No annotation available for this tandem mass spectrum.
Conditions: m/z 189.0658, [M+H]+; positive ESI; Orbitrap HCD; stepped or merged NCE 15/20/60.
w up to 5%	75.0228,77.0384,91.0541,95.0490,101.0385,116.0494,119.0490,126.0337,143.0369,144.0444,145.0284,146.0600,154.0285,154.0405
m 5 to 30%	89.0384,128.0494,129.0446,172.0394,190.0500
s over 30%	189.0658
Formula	C10H8N2O2
Smiles	c1cc2c(N)nccc2cc1C(=O)O
Name	1-aminoisoquinoline-6-carboxylic acid
